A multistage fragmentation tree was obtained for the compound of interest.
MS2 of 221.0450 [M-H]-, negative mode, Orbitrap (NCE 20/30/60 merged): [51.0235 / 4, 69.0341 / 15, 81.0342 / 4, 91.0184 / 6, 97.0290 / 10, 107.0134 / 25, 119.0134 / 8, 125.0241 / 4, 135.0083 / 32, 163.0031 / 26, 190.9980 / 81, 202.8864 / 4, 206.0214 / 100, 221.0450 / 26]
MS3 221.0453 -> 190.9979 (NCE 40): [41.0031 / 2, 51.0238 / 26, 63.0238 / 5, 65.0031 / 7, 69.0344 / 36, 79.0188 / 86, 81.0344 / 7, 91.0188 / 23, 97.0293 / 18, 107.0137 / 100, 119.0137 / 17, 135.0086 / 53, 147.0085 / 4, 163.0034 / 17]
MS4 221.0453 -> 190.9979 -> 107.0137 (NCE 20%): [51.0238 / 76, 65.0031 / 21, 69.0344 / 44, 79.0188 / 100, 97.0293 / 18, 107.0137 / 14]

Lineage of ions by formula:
C11H9O5- -(C2H6)-> C9H3O5-
Q: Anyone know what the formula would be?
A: C11H10O5
Q: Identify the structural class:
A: Coumarins and derivatives / Hydroxycoumarins
Q: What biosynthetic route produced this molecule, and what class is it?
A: Shikimates and Phenylpropanoids / Coumarins
Q: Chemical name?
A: Isofraxidin
Q: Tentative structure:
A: COc1cc2ccc(=O)oc2c(OC)c1O
Q: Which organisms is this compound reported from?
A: Eleutherococcus senticosus, Artemisia minor, Artemisia annua, Toona ciliata and 24 more
